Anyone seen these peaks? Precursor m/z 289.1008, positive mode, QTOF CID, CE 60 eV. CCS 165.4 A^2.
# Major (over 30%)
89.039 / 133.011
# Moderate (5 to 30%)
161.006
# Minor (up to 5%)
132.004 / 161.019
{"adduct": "[M+H]+", "formula": "C15H16N2O2S", "smiles": "NC(=O)C1CCN(C(=O)c2ccc3sccc3c2)CC1"}
